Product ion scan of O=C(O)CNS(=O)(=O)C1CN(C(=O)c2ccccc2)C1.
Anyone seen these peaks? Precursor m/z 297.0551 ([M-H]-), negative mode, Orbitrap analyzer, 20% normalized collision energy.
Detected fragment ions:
```
63.9620 | 3 = O2S-
64.9698 | 5 = HO2S-
72.0086 | 28 = C2H2NO2-
74.0243 | 4 = C2H4NO2-
93.9963 | 6 = CH4NO2S-
120.0450 | 26 = C7H6NO-
160.0762 | 27 = C10H10NO-
224.0381 | 100 = C10H10NO3S-
239.0489 | 10 = C10H11N2O3S-
279.0439 | 9 = C12H11N2O4S-
297.0544 | 91 = C12H13N2O5S-
```
